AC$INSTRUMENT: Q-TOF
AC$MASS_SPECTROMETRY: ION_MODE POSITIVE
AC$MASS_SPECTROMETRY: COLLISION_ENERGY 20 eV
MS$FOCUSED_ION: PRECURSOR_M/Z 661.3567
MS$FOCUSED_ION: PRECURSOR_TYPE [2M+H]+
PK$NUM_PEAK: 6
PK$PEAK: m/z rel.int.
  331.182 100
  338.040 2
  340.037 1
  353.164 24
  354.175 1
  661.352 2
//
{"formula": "C19H23FN2O2", "rdbe": "9"}
